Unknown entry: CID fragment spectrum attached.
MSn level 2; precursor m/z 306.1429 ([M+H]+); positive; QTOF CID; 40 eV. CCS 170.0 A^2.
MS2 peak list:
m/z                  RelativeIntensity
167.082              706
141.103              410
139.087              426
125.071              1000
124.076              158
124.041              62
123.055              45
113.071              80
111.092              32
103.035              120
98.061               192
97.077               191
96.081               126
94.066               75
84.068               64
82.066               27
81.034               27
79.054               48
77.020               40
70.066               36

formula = C13H18F3N3O2
name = N-(1-cyclopropyl-2,2,2-trifluoroethyl)-6-oxo-octahydropyrrolo[1,2-a]pyrazine-2-carboxamide
smiles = O=C(NC(C1CC1)C(F)(F)F)N1CCN2C(=O)CCC2C1
